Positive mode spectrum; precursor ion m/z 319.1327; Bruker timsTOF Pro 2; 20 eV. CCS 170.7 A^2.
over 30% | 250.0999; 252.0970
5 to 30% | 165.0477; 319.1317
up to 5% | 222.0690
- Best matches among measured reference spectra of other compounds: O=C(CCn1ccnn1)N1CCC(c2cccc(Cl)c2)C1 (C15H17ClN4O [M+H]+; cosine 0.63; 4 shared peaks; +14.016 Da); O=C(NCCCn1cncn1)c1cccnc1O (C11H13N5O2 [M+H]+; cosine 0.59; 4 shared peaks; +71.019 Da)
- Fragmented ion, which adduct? [M+H]+
- Possible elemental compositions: C21H18O3 (-0.5 ppm), C16H19ClN4O (+2.2 ppm), C19H15FN4 (-8.3 ppm); 56 CHNOPSFCl formulas within 10 ppm
- Suggest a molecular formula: C16H19ClN4O
- Substructures: amide; benzene ring; aryl chloride
- Which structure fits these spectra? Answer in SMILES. C(=O)(NCCCn1cncn1)C1(c2cccc(Cl)c2)CCC1
- Give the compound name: 1-(3-chlorophenyl)-N-[3-(1H-1,2,4-triazol-1-yl)propyl]cyclobutane-1-carboxamide
